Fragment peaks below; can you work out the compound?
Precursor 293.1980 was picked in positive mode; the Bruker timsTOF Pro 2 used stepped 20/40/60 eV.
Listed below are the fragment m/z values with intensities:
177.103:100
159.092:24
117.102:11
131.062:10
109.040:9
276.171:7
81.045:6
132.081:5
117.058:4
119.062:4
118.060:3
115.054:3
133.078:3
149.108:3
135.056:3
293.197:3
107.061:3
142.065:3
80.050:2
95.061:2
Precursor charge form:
[M+H]+
Composition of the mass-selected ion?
C15H25N4O2+
What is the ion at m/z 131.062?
C8H7N2+
The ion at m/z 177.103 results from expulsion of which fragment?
C5H12N2O
What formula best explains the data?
C15H24N4O2
Rings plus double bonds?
6
Substructure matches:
amide; pyrazole
Proper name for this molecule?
2-[1-(3-cyclohexyl-1H-pyrazol-4-yl)-N-(propan-2-yl)formamido]acetamide
Deduced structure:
CC(C)N(CC(N)=O)C(=O)c1c[nH]nc1C1CCCCC1
